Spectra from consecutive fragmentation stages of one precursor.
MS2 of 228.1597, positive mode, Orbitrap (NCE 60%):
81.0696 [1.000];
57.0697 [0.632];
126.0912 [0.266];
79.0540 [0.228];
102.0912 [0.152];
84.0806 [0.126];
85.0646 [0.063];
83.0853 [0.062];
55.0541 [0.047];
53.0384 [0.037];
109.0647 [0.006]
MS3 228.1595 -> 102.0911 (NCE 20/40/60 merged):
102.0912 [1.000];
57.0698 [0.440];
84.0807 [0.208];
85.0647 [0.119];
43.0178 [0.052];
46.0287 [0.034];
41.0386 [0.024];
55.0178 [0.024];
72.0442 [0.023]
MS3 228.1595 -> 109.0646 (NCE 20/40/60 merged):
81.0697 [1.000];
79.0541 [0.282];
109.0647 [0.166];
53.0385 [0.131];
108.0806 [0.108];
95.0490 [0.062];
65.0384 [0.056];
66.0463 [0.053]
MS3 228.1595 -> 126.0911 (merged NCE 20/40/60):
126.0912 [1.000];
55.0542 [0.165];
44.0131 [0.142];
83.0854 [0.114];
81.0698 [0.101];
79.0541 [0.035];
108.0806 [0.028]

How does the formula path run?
C12H22NO3+ -(C7H10O2)-> C5H12NO+
C12H22NO3+ -(C5H13NO2)-> C7H9O+
C12H22NO3+ -(C5H10O2)-> C7H12NO+
How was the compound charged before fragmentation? [M+H]+
Which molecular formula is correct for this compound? C12H21NO3
Suggested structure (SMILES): CC(C)(C)C(=O)NC1CCC(C(=O)O)CC1
